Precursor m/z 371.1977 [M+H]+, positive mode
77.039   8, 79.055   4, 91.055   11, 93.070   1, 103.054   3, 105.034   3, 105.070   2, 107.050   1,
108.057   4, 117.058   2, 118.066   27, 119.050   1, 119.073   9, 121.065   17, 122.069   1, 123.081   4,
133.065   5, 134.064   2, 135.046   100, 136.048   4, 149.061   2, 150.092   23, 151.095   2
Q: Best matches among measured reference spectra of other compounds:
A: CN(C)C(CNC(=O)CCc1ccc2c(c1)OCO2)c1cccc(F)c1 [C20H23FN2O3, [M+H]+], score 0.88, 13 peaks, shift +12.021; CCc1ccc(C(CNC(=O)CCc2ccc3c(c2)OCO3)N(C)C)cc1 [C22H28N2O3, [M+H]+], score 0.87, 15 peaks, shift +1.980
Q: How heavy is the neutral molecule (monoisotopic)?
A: 370.1893
Q: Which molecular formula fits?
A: C21H26N2O4
Q: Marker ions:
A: 135.046 = methylenedioxybenzyl or methoxybenzoyl, 91.055 = benzyl/tropylium, 77.039 = phenyl
Q: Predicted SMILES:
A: COc1ccc(C(CNC(=O)CCc2ccc3c(c2)OCO3)N(C)C)cc1
Q: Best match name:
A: 3-(1,3-dioxaindan-5-yl)-N-[2-(dimethylamino)-2-(4-methoxyphenyl)ethyl]propanamide
Q: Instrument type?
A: Bruker timsTOF Pro 2
Q: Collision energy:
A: 60 eV
